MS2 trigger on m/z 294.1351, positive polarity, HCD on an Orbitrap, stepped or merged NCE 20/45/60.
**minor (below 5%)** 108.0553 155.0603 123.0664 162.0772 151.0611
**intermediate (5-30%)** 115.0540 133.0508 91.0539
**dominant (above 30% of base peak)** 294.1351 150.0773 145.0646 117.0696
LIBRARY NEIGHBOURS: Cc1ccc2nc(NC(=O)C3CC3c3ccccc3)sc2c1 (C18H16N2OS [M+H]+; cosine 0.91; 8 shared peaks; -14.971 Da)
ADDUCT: [M+H-H2O]+
FORMULA: C16H17N5O2
RDBE: 11
SMILES: Cn1cnc2c(NCC3(O)CCOc4ccccc43)ncnc21
